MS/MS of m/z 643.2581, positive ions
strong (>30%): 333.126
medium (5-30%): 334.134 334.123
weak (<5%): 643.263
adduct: [2M+Na]+
formula: C15H22N2O3S
instrument: Bruker timsTOF Pro 2
collision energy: 20 eV
ccs: 262.2
